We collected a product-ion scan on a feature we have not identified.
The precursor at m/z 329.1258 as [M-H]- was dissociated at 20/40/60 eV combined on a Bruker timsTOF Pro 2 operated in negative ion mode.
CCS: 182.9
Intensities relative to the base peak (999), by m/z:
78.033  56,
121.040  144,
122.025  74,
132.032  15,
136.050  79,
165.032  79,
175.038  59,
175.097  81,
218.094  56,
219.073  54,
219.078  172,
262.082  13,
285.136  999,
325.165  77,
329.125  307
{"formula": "C16H18N4O4", "smiles": "CCc1n[nH]c(=O)c(CNC(=O)c2cccc(C(=O)O)n2)c1CC"}
